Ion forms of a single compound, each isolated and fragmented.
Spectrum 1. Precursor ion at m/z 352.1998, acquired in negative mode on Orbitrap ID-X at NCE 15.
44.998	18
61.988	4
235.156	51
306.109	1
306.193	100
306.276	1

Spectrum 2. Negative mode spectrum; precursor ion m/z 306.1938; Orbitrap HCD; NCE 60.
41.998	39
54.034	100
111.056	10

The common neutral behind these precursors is 307.2016 from 352.1998 as [M+HCOO]-, 307.2011 from 306.1938 as [M-H]-.
Assigned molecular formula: C15H25N5O2. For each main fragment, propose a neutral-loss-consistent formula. from the [M+HCOO]- precursor, 306.193 C15H24N5O2-, 235.156 C12H19N4O-. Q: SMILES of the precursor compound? CCNC(=O)N1CCC(NC(=O)c2cc(C(C)C)nn2C)C1.
